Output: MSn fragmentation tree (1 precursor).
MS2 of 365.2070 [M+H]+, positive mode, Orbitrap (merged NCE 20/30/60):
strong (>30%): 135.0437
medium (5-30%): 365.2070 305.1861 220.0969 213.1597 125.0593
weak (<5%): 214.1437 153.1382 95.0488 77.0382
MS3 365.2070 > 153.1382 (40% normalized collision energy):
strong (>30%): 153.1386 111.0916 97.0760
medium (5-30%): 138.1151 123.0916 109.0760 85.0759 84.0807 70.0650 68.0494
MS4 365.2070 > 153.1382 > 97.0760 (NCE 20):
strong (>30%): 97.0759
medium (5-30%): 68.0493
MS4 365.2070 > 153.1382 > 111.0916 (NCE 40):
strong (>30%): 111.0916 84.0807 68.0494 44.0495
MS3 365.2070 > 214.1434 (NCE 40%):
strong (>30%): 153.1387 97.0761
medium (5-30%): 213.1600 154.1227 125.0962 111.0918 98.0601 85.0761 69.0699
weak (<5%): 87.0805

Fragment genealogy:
C19H29N2O5+ -(C10H12O5)-> C9H17N2+ -(C4H8)-> C5H9N2+
C19H29N2O5+ -(C10H12O5)-> C9H17N2+ -(C3H6)-> C6H11N2+
C19H29N2O5+ -(C8H9NO2)-> C11H20NO3+
{"formula": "C19H28N2O5", "smiles": "COC(=O)C(CC(C)C)NC(=O)CCCNC(=O)c1ccc(OC)cc1"}
